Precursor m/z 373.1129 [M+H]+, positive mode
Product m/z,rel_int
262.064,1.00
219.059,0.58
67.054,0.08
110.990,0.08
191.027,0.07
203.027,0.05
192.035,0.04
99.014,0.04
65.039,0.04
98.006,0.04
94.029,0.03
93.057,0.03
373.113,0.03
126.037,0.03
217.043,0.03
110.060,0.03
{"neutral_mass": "372.1056", "formula": "C18H17FN4O2S", "precursor_ion": "C18H18FN4O2S+", "fragments": "262.064 C12H12N3O2S+; 219.059 C11H11N2OS+; 67.054 C5H7+", "groups": "urea; benzene ring; piperidine; furan; aryl fluoride", "smiles": "c1(-c2ccco2)nnc(C2CCN(C(=O)Nc3ccc(F)cc3)CC2)s1", "instrument": "Orbitrap ID-X, MSn scans merged into one pseudo-MS2", "collision_energy": "merged NCE 15/20/40/60"}
